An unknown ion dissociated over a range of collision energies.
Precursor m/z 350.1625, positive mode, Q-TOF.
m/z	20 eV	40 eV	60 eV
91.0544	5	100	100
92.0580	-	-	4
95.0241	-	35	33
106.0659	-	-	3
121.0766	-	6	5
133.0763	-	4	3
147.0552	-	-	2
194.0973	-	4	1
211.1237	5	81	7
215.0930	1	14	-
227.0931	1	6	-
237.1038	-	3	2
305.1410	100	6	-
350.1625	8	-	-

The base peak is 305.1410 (C18H17N4O+) when the collision energy is low and 91.0544 (C7H7+) when it is high.
Q: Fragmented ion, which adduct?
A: [M+H]+
Q: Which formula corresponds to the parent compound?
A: C19H19N5O2
Q: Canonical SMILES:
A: NC(=O)CN(Cc1ccccc1)c1cccc(NC(=O)c2cc[nH]n2)c1
